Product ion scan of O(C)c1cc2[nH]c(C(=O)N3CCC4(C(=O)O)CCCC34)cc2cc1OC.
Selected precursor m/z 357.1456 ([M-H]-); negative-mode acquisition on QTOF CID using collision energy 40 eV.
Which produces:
strong (>30%): 283.1092 [C16H15N2O3-] 298.1325 [C17H18N2O3-] 146.0246
medium (5-30%): 255.1145 [C15H15N2O2-] 161.0485 [C9H7NO2-] 204.0531 [C10H8N2O3-] 217.0623 [C11H9N2O3-] 297.1248 [C17H17N2O3-] 189.0313 118.0297
weak (<5%): 313.1555 [C18H21N2O3-] 202.0369 [C10H6N2O3-] 160.0398 [C9H6NO2-]
